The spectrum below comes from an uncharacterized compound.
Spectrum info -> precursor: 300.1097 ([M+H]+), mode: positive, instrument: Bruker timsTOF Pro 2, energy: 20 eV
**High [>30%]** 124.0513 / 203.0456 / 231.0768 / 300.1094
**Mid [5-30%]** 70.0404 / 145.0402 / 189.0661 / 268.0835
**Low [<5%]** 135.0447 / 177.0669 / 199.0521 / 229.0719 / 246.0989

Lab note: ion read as [M+H]+, so M = 300.1097 - 1.0073 = 299.1024 Da.
Against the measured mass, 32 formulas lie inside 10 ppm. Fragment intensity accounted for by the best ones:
C9H16F3N5OS -1.1 ppm, 97%
C14H13N5O3 +2.0 ppm, 100%
C14H21NO2S2 +3.5 ppm, 94%
C9H14ClN9O +4.8 ppm, 100%
Parsimony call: C14H13N5O3 (+2.0 ppm, RDBE 11) beats C9H14ClN9O, which covers the fragments equally but needs more heteroatom kinds.
Going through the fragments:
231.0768 C12H11N2O3+, loss of C2H3N3
203.0456 C10H7N2O3+, loss of C4H7N3
189.0661 C10H9N2O2+, loss of C4H5N3O
145.0402 C8H5N2O+, loss of C6H9N3O2
70.0404 C2H4N3+, loss of C12H10N2O3
Substructures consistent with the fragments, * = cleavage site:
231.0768 *CCc1nc(-c2ccc(C(=O)OC)cc2)no1
203.0456 *c1nc(-c2ccc(C(=O)OC)cc2)no1
189.0661 *Cc1nc(-c2ccc(C(*)=O)cc2)no1
145.0402 *c1ccc(-c2noc(*)n2)cc1
Annotated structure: methyl 4-{5-[2-(1H-1,2,4-triazol-1-yl)ethyl]-1,2,4-oxadiazol-3-yl}benzoate (C14H13N5O3), COC(=O)c1ccc(-c2noc(CCn3cncn3)n2)cc1
